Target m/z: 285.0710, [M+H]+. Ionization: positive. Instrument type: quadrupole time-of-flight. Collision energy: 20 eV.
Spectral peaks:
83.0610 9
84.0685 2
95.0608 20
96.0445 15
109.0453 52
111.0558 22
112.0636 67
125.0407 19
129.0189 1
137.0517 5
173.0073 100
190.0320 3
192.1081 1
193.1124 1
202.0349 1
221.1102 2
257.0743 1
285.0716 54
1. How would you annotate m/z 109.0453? C7H6F+
2. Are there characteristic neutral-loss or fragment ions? 109.0453 = fluorobenzyl
3. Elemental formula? C12H13FN2O3S
4. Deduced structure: Cc1cccc(F)c1S(=O)(=O)NCCc1cnoc1
